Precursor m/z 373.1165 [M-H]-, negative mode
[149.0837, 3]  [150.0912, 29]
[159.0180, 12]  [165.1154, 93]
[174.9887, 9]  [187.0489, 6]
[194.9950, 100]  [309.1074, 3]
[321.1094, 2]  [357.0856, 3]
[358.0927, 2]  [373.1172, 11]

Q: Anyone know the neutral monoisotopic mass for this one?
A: 374.1234
Q: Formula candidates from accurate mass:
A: C15H18ClF3N6 (+1.1 ppm), C16H26Cl2F2O3 (+2.9 ppm), C15H20F2N4O3S (+3.6 ppm), C14H28ClO7P (-6.3 ppm), C13H20ClFN8S (+9.0 ppm); 113 CHNOPSFCl formulas within 10 ppm
Q: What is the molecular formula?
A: C15H18ClF3N6
Q: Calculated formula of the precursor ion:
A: C15H17ClF3N6-
Q: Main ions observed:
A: 194.9950 C6H3ClF3N2-, 174.9887 C6H2ClF2N2-, 165.1154 C8H13N4-, 159.0180 C6H2F3N2-, 150.0912 C7H10N4-
Q: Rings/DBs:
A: 8
Q: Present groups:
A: pyridine, piperidine, trifluoromethyl, aryl chloride
Q: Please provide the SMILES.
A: CN(C)c1n[nH]c(C2CCN(c3ncc(C(F)(F)F)cc3Cl)CC2)n1
Q: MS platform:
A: Bruker timsTOF Pro 2
Q: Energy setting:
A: 40 eV
Q: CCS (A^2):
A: 189.3
